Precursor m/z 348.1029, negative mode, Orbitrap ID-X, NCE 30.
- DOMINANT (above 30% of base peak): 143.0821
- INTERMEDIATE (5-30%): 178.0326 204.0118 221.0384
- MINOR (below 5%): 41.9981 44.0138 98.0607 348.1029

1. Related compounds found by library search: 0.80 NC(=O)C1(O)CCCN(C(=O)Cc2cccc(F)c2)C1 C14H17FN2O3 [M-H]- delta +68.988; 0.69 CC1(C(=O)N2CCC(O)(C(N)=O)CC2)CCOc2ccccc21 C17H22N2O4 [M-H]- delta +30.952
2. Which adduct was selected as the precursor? [M-H]-
3. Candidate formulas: C24H15NO2 (-0.3 ppm), C16H19N3O4S (+1.6 ppm), C17H15N7S (-2.3 ppm), C12H26F2NO2PS2 (-2.5 ppm), C13H17F6NO3 (-3.1 ppm); 44 CHNOPSFCl formulas within 5 ppm
4. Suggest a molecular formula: C16H19N3O4S
5. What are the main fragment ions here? 204.0118 C10H6NO2S-, 178.0326 C9H8NOS-, 143.0821 C6H11N2O2-
6. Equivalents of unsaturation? 9
7. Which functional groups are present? amide, alcohol, piperidine, thiophene
8. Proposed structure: O=C(Cc1nc(-c2cccs2)oc1C)N1CCC(O)(C(N)=O)CC1
